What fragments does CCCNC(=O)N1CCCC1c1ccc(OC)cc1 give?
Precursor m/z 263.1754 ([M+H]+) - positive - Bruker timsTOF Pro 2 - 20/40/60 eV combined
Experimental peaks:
70.0659 ... 0.84, 77.0396 ... 0.11
91.0548 ... 0.36, 103.0547 ... 0.20
105.0703 ... 0.10, 107.0495 ... 0.10
115.0547 ... 0.09, 117.0703 ... 0.07
119.0495 ... 0.06, 121.0655 ... 0.43
127.0549 ... 0.07, 128.0625 ... 0.19
129.0700 ... 0.15, 131.0499 ... 0.30
145.0656 ... 0.08, 146.0734 ... 0.35
155.1185 ... 0.17, 161.0967 ... 1.00
178.1234 ... 0.10, 263.1762 ... 0.08
